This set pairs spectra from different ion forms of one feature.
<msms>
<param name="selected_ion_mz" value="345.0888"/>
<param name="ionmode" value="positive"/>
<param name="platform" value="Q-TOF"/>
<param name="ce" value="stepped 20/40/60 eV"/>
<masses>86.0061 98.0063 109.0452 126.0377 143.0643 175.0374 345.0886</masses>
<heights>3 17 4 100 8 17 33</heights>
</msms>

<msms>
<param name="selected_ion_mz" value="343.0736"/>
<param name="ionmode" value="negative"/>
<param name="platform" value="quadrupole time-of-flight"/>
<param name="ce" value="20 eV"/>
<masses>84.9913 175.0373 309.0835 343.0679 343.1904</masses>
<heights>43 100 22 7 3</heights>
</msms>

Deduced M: 344.0815 from 345.0888 as [M+H]+; 344.0809 from 343.0736 as [M-H]-.
Q: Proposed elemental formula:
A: C15H15F3N2O2S
Q: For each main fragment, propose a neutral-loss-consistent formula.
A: from the [M-H]- precursor, 175.0373 C8H6F3O-, 84.9913 CF3O-
Q: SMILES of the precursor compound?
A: CCC(NC(=O)Cc1cccc(OC(F)(F)F)c1)c1nccs1
